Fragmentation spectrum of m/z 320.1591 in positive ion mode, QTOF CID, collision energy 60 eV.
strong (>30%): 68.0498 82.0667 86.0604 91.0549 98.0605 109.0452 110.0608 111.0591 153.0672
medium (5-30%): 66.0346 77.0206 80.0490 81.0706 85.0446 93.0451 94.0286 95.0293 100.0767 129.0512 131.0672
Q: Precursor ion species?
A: [M+H]+
Q: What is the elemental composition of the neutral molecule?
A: C14H20F3N3O2
Q: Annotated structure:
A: Cc1noc(C)c1CNC(=O)NC(C1CCCC1)C(F)(F)F
